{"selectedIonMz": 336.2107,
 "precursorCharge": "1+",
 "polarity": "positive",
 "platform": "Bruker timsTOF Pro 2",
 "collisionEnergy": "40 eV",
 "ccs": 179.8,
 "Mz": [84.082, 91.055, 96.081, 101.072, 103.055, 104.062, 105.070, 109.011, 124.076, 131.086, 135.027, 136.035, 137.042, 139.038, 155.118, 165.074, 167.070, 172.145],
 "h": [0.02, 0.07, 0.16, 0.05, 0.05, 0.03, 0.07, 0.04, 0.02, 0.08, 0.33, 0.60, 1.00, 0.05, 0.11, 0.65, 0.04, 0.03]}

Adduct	[M+H]+
Neutral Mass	335.2031
Precursor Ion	C18H30N3OS+
Fragments	165.074 C10H13S+, 137.042 C8H9S+, 136.035 C8H8S+, 135.027 C8H7S+, 96.081 C6H10N+
Diagnostic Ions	91.055 = benzyl/tropylium
Formula	C18H29N3OS
Rdbe	6
Groups	amide; secondary amine; tertiary amine; thioether; benzene ring; piperidine
Smiles	CCSc1ccccc1C(C)NC1CCN(CC(=O)NC)CC1
